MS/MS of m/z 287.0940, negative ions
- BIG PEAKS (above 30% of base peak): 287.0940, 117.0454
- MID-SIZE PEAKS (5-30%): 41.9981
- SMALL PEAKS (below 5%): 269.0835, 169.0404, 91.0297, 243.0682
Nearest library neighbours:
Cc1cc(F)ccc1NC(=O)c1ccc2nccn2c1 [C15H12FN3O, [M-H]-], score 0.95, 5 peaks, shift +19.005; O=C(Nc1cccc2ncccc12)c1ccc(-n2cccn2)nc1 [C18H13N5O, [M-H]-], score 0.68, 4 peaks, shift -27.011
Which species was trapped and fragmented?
[M-H]-
Elemental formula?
C17H12N4O
Peak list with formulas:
269.0835 C17H9N4-, 117.0454 C7H5N2-, 41.9981 CNO-
Enter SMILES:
O=C(Nc1cnc2ccccc2c1)c1ccc2nccn2c1
What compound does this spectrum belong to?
N-(quinolin-3-yl)imidazo[1,2-a]pyridine-6-carboxamide
MS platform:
Orbitrap ID-X
Collision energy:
NCE 20/45/60 merged
